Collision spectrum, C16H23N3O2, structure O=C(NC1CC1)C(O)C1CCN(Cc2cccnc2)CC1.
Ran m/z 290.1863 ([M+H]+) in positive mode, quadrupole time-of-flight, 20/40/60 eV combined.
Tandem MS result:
[82.0656 39; 92.0499 53; 94.0655 68; 112.0762 11; 197.1289 100; 205.1341 17; 233.1286 10; 290.1867 78]
Collision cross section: 166.6
